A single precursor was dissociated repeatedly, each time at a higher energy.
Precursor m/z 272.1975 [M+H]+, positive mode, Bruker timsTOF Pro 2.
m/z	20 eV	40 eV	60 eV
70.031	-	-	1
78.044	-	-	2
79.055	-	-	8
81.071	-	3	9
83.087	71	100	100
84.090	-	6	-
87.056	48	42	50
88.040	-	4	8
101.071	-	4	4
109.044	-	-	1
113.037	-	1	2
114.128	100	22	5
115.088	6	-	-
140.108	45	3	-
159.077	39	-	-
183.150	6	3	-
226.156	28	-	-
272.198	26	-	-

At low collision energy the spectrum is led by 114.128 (C7H16N+); at high energy, 83.087 (C6H11+) takes over.
Interpreted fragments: 226.156 C11H20N3O2+; 159.077 C6H11N2O3+; 140.108 C8H14NO+; 114.128 C7H16N+; 87.056 C3H7N2O+; 83.087 C6H11+
MolecularFormula: C13H25N3O3
Connectivity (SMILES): CCOC(=O)NCCNC(=O)N(C)CC1CCCC1
